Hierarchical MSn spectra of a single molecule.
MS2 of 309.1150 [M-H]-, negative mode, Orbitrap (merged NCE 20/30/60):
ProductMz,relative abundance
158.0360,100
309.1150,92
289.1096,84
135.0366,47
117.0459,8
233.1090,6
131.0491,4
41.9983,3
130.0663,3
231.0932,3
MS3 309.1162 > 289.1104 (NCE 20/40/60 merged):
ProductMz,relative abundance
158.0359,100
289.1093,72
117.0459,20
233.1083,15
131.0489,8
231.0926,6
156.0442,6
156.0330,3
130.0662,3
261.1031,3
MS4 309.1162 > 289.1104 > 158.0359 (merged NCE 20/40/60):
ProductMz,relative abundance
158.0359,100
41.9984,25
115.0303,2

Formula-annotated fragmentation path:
C17H14FN4O- -(FH)-> C17H13N4O-
Q: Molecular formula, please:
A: C17H15FN4O
Q: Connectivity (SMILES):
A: Cc1ccc(Cc2n[nH]c(Nc3ccccc3F)nc2=O)cc1
